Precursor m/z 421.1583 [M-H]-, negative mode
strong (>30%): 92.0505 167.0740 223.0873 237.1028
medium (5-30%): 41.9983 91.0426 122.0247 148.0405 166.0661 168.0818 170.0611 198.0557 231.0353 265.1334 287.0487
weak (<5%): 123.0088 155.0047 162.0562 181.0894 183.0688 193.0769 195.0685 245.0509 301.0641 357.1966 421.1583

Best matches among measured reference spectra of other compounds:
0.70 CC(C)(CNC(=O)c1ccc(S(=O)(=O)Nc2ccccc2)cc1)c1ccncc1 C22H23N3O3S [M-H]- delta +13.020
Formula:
C24H26N2O3S
Assign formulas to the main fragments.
287.0487 C14H11N2O3S-; 231.0353 C12H9NO2S-; 168.0818 C12H10N-; 92.0505 C6H6N-; 91.0426 C6H5N-
Propose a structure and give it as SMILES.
c1cc(C(=O)N(CCCC)Cc2ccccc2)ccc1S(=O)(=O)Nc1ccccc1
Instrument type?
Orbitrap ID-X
Collision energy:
NCE 60%
